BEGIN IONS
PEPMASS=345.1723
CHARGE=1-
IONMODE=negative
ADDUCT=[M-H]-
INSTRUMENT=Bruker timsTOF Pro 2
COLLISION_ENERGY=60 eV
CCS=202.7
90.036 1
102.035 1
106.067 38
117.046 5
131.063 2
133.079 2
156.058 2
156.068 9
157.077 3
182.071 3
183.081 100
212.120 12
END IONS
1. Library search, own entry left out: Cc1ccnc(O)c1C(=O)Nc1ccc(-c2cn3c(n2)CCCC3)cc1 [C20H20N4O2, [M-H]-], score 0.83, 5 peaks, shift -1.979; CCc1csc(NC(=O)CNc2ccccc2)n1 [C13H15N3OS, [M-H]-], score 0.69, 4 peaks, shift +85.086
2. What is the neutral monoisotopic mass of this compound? 346.1794
3. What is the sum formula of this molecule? C21H22N4O
4. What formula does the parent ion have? C21H21N4O-
5. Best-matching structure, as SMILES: O=C(Nc1cccc(-c2cn3c(n2)CCCC3)c1)c1cc[nH]c1C1CC1
6. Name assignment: 2-cyclopropyl-N-(3-{5H,6H,7H,8H-imidazo[1,2-a]pyridin-2-yl}phenyl)-1H-pyrrole-3-carboxamide
